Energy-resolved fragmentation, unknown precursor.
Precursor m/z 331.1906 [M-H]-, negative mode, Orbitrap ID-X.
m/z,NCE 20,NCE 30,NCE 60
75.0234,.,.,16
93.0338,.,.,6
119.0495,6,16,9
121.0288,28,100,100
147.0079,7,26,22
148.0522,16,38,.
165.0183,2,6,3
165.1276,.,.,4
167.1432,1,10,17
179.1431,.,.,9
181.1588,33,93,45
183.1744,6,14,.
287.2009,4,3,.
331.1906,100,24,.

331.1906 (C20H27O4-) dominates at low energy and 121.0288 (C7H5O2-) at high energy.
{"formula": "C20H28O4", "smiles": "CCCCC1CCC(C(C)OC(=O)c2ccccc2C(=O)O)CC1"}
